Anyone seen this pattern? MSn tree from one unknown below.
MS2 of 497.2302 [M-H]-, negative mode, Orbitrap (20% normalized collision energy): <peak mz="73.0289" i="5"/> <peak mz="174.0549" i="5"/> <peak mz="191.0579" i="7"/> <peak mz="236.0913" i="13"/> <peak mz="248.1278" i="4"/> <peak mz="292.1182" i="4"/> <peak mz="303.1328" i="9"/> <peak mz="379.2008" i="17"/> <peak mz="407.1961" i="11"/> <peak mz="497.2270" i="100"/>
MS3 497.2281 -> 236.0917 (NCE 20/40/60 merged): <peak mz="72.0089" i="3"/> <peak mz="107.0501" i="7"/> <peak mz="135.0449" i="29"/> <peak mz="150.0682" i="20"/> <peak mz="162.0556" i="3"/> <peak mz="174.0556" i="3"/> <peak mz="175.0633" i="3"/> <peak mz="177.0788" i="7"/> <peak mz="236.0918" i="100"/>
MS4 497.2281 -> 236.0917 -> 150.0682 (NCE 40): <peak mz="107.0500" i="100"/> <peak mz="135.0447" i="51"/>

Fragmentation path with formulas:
C27H33N2O7- -(C15H19NO3)-> C12H14NO4- -(C3H4NO2)-> C9H10O2-
formula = C27H34N2O7
class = Carboxylic acids and derivatives / Amino acids, peptides, and analogues
smiles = CCOC(=O)C(CCc1ccccc1)NC(C)C(=O)N1Cc2cc(OC)c(OC)cc2CC1C(=O)O
name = Moexipril
